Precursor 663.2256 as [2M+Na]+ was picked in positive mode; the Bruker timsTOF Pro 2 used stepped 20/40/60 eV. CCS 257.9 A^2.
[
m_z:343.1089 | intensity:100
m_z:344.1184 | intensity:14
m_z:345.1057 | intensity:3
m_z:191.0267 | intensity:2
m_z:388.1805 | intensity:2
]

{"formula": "C16H20N2O3S", "fragments": "343.1089 C16H20N2NaO3S+"}
